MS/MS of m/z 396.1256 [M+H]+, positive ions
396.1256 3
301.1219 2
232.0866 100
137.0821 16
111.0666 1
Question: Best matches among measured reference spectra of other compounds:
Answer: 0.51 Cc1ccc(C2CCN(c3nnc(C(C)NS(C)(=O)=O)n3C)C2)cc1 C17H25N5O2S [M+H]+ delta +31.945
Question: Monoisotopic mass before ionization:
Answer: 395.1183
Question: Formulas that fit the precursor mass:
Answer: C17H22ClN5O2S (+0.1 ppm), C22H19ClFN3O (-4.4 ppm), C18H17N7O2S (+4.8 ppm); 73 CHNOPSFCl formulas within 5 ppm
Question: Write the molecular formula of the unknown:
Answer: C17H22ClN5O2S
Question: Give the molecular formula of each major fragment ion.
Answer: 232.0866 C7H14N5O2S+, 137.0821 C6H9N4+
Question: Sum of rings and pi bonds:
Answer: 9
Question: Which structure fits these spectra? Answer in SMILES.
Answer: CC(NS(C)(=O)=O)c1nnc(N2CC=C(c3cccc(Cl)c3)CC2)n1C
Question: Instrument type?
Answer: Orbitrap ID-X
Question: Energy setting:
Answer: 30% (normalized)
